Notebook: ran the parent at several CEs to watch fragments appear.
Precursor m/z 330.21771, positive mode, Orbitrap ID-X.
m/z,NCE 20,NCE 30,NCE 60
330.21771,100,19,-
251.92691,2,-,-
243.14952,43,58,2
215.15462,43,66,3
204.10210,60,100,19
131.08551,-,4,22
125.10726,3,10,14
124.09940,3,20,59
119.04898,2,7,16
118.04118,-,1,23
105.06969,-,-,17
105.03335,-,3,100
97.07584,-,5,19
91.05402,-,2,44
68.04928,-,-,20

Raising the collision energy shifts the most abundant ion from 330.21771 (C19H28N3O2+) to 105.03335 (C7H5O+).
{"adduct": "[M+H]+", "formula": "C19H27N3O2", "class": "Benzene and substituted derivatives / Benzoic acids and derivatives", "smiles": "O=C(c1ccc(CN2CCOCC2)cc1)N1CCN(C2CC2)CC1", "name": "Bavisant"}
